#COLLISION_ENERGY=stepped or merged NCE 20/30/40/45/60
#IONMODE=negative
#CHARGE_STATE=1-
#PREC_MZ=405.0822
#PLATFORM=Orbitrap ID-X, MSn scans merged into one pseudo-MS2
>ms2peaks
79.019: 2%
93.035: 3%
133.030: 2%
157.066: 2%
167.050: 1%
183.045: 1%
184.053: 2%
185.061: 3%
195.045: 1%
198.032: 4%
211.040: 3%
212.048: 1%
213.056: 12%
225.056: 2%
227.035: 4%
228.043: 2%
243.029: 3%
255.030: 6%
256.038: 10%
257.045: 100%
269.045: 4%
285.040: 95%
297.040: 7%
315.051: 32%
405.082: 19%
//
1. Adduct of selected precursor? [M-H]-
2. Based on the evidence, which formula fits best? C19H18O10
3. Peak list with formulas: 315.051 C16H11O7-, 297.040 C16H9O6-, 285.040 C15H9O6-, 269.045 C15H9O5-, 257.045 C14H9O5-, 256.038 C14H8O5-, 255.030 C14H7O5-, 213.056 C13H9O3-
4. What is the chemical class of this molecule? Organoheterocyclic compounds > Benzopyrans
5. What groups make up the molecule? phenol; alcohol; benzene ring
6. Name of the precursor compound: Neolancerin
7. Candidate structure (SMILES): O=c1c2cc(O)ccc2oc2cc(O)c(C3OC(CO)C(O)C(O)C3O)c(O)c12
8. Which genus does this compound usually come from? Hypericum
